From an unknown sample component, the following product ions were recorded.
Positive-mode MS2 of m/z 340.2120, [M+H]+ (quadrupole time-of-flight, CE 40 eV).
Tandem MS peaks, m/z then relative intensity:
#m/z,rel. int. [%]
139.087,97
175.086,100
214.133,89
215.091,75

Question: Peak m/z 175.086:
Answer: C10H11N2O+
Question: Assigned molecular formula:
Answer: C19H25N5O
Question: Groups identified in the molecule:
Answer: amide; pyridine; piperidine; pyrimidine
Question: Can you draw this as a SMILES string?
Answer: c1ccc(C)nc1NC(=O)C1CCCN(c2cc(C(C)C)ncn2)C1
